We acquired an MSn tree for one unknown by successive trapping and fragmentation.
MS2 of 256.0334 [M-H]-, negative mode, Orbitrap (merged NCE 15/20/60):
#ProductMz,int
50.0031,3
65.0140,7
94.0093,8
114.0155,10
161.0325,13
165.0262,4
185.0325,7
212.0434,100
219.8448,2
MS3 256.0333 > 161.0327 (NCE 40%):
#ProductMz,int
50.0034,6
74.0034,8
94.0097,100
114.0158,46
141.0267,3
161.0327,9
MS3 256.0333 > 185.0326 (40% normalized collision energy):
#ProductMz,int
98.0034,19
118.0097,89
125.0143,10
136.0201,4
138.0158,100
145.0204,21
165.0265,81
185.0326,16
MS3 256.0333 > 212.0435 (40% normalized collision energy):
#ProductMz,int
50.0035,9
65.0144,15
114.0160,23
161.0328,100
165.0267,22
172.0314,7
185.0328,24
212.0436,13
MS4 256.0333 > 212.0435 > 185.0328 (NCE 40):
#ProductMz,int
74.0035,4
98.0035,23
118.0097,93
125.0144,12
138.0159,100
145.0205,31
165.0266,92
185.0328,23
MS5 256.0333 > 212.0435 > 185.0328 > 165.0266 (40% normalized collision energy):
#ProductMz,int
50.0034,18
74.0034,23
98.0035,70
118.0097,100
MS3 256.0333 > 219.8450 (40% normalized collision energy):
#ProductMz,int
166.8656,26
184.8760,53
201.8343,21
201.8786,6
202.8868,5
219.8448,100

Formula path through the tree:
C10H5F3N3O2- -(CO2)-> C9H5F3N3- -(CHN)-> C8H4F3N2- -(FH)-> C8H3F2N2-
Q: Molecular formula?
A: C10H6F3N3O2
Q: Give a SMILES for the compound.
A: n1c(C(=O)O)ccn1-c1ccc(C(F)(F)F)cn1
